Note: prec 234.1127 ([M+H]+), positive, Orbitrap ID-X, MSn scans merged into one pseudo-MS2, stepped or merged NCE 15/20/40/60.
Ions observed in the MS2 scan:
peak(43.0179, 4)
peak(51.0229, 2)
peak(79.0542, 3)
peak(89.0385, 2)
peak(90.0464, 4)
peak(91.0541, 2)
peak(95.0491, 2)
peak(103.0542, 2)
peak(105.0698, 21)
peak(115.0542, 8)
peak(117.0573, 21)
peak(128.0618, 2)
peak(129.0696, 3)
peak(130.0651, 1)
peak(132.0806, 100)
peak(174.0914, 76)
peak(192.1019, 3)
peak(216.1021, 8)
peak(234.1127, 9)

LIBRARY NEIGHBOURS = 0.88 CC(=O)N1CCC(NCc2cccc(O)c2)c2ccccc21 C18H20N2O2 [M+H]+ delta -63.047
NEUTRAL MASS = 233.1052
FORMULA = C13H15NO3
FRAGMENTS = 216.1021 C13H14NO2+; 174.0914 C11H12NO+; 132.0806 C9H10N+; 117.0573 C8H7N+; 115.0542 C9H7+; 105.0698 C8H9+; 90.0464 C7H6+; 43.0179 C2H3O+
RDBE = 7
CLASS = Organoheterocyclic compounds / Tetrahydroisoquinolines
SMILES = OC(=O)CC1c2ccccc2CCN1C(C)=O
